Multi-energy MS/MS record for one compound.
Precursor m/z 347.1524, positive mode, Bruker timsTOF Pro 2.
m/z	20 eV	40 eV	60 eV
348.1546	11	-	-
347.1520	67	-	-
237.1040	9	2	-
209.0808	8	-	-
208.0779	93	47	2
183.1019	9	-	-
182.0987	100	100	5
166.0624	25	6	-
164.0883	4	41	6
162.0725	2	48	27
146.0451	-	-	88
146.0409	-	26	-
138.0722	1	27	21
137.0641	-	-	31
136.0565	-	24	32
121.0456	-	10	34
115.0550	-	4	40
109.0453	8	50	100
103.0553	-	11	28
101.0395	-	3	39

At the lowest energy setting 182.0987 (C10H13FNO+) is the base peak; at the highest, 109.0453 (C7H6F+) is.
Question: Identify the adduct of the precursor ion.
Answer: [M+H]+
Question: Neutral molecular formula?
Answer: C17H19FN4O3
Question: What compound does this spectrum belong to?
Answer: N-[(3-cyclopropyl-1,2,4-oxadiazol-5-yl)methyl]-2-(3-fluorophenyl)morpholine-4-carboxamide
Question: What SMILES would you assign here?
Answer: c1ccc(F)cc1C1CN(C(=O)NCc2nc(C3CC3)no2)CCO1
